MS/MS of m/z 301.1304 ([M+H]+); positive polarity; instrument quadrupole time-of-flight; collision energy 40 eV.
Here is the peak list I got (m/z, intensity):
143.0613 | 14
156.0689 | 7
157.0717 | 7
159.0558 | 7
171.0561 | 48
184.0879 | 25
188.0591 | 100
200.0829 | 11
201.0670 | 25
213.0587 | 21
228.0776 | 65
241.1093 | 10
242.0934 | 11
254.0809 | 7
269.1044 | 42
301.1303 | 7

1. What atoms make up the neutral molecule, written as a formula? C15H16N4O3
2. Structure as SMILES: c1c(Nc2cc(C)nc(COC)n2)ccc2c1oc(=O)n2C
